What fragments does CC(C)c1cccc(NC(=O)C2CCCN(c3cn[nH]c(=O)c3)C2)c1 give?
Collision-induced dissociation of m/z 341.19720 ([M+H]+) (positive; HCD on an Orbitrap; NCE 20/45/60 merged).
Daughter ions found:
55.05423 5 C4H7+
67.05413 2 C5H7+
122.03475 2 C5H4N3O+
124.05042 9 C5H6N3O+
138.06612 6 C6H8N3O+
149.08348 2 C9H11NO+
150.06612 11 C7H8N3O+
178.09762 89 C9H12N3O+
206.09276 9 C10H12N3O2+
341.19725 100 C19H25N4O2+
